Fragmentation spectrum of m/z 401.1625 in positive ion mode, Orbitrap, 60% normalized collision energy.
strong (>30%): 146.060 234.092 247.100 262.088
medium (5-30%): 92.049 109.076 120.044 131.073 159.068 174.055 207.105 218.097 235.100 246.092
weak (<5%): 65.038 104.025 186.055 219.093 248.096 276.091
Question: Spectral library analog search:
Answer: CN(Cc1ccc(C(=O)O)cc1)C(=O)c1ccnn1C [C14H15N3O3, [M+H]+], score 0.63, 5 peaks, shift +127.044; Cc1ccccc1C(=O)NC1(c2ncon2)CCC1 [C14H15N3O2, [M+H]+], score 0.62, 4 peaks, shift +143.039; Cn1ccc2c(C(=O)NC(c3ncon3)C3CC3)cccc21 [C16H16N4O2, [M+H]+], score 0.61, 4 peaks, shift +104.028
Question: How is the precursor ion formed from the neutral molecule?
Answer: [M+H]+
Question: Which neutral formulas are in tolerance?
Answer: C18H26FN2O5P (-2.8 ppm), C16H29FO8S (-3.7 ppm), C23H20N4O3 (+4.2 ppm), C20H30ClO4P (-4.5 ppm); 65 CHNOPSFCl formulas within 5 ppm
Question: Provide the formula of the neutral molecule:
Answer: C23H20N4O3
Question: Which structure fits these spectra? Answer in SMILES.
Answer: Cc1ccnc(NC(c2ccccc2[N+](=O)[O-])c2ccc3ccc(C)nc3c2O)c1
Question: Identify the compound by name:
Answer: BoNT-IN-1
